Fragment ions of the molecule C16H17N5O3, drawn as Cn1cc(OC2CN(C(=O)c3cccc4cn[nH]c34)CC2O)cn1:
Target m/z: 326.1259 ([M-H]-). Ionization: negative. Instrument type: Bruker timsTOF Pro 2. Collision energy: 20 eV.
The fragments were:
MINOR, below 5%: [183.057 [C11H7N2O-], 200.082 [C11H10N3O-]]
INTERMEDIATE, 5-30%: [97.041 [C4H5N2O-], 210.068 [C12H8N3O-], 326.127 [C16H16N5O3-]]
DOMINANT, above 30% of base peak: [228.078 [C12H10N3O2-]]
